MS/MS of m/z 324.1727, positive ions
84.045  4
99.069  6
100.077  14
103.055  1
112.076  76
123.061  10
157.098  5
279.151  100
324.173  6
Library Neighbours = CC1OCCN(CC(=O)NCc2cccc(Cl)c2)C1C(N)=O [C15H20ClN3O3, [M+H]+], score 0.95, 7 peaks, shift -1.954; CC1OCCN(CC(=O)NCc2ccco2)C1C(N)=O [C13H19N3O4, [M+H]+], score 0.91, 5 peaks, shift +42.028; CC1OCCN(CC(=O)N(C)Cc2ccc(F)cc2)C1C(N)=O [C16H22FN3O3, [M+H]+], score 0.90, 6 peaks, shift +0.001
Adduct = [M+H]+
Formula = C16H22FN3O3
Precursor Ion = C16H23FN3O3+
Groups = amide; tertiary amine; benzene ring; morpholine; aryl fluoride
Name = (2R,3S)-4-({[(3-fluoro-4-methylphenyl)methyl]carbamoyl}methyl)-2-methylmorpholine-3-carboxamide
Smiles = Cc1ccc(CNC(=O)CN2CCOC(C)C2C(N)=O)cc1F
Instrument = Bruker timsTOF Pro 2
Collision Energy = stepped 20/40/60 eV
Ccs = 180.5
